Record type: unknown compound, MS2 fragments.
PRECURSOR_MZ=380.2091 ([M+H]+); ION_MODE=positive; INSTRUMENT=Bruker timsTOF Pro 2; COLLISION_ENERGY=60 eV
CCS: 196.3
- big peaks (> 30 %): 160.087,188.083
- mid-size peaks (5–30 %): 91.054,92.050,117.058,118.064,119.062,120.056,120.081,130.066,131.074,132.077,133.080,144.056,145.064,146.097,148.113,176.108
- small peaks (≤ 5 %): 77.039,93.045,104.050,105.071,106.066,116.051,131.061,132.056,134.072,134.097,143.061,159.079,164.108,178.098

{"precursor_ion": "C21H26N5O2+", "formula": "C21H25N5O2", "rdbe": "12", "smiles": "Cc1nc2c(cc1C(=O)NCc1ccccc1N1CCOCC1)c(C)nn2C"}
